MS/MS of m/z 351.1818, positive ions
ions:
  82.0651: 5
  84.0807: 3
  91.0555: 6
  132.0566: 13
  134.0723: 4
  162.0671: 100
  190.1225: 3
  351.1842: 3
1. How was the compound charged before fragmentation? [M+H]+
2. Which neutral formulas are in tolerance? C20H22N4O2 (+0.7 ppm), C14H27ClN4O4 (+7.0 ppm), C17H26N4O2S (-8.9 ppm); 47 CHNOPSFCl formulas within 10 ppm
3. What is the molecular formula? C20H22N4O2
4. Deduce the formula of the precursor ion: C20H23N4O2+
5. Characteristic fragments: 91.0555 = benzyl/tropylium, 84.0807 = tetrahydropyridinium (piperidine type)
6. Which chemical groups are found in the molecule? amide, benzene ring, pyridine, piperidine, pyrazole
7. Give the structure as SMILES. n1[nH]c(C)c2cc(C(=O)N3CCC(OCc4ccccc4)CC3)cnc12
8. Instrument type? Bruker timsTOF Pro 2
9. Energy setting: 40 eV
10. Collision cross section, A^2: 182.0
